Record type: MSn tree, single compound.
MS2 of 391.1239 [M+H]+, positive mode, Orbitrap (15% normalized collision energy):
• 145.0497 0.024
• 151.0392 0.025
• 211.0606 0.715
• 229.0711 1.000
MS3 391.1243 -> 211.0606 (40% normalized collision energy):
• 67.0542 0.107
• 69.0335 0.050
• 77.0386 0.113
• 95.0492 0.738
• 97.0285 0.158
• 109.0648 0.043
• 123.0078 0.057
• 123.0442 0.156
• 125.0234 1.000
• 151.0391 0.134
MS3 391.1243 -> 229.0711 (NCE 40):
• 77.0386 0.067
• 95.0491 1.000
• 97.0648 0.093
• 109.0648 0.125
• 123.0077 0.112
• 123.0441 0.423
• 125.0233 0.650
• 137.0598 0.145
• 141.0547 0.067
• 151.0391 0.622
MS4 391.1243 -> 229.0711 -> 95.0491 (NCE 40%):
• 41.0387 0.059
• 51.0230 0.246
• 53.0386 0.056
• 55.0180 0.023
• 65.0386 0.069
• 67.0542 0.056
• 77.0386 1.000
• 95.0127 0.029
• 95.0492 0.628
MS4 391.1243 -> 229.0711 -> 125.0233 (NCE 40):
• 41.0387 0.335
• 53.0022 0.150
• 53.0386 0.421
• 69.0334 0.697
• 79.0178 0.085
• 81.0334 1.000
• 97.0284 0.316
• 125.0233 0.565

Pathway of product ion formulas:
C16H23O11+ -(C6H12O6)-> C10H11O5+
C16H23O11+ -(C6H10O5)-> C10H13O6+ -(C4H6O5)-> C6H7O+
C16H23O11+ -(C6H10O5)-> C10H13O6+ -(C4H8O3)-> C6H5O3+
FORMULA: C16H22O11
CLASS: Organic oxygen compounds / Organooxygen compounds
SMILES: CC1OC(=O)CC2C(C(=O)O)=COC(OC3OC(CO)C(O)C(O)C3O)C12
MAIN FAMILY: Oleaceae
